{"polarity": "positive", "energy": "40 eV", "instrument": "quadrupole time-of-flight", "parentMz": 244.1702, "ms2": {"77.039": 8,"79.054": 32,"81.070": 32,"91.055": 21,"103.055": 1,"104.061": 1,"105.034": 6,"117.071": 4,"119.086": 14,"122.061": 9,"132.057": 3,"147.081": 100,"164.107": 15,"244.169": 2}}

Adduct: [M+H-NH3]+
Formula: C16H24N2O
Groups: amide; primary amine; benzene ring
Smiles: CC(C)c1ccc(C(=O)NC2CCC(N)CC2)cc1
